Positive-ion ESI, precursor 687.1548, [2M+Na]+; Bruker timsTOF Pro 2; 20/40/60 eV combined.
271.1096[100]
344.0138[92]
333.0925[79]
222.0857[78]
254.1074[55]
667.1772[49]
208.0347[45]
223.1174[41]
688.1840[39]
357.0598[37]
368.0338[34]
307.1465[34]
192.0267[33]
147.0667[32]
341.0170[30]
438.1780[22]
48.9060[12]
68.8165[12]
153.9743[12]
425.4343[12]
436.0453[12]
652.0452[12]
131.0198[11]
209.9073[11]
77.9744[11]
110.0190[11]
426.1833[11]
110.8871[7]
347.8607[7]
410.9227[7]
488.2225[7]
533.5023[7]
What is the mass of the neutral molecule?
332.0831
Which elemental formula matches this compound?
C16H16N2O4S
Proposed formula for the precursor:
C32H32N4NaO8S2+
Annotated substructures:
carboxylic acid, aniline nitrogen, sulfonamide, benzene ring, pyridine
Candidate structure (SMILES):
O=S(=O)(c1cc(C(=O)O)ccn1)N1CC(C)(C)c2ccccc21
Compound:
2-[(3,3-dimethyl-2,3-dihydro-1H-indol-1-yl)sulfonyl]pyridine-4-carboxylic acid
